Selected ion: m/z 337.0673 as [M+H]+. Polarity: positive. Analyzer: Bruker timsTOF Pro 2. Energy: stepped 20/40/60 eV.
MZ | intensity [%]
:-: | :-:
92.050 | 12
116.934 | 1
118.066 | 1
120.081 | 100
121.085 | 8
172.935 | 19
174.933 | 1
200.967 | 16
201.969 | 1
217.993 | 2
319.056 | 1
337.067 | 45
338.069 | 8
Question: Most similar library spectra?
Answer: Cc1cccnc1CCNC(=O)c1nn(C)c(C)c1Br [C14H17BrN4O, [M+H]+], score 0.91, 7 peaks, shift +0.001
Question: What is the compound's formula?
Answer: C14H17BrN4O
Question: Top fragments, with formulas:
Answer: 200.967 C6H6BrN2O+; 172.935 C4H2BrN2O+; 120.081 C8H10N+; 92.050 C6H6N+
Question: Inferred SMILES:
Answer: CCn1cc(Br)c(C(=O)NCCc2ncccc2C)n1
